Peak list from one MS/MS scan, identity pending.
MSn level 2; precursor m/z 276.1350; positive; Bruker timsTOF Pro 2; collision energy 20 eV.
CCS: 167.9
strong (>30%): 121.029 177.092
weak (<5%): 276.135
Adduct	[M+H]+
Formula	C14H17N3O3
Smiles	C(=O)(Nc1nonc1C)c1ccc(OCC(C)C)cc1
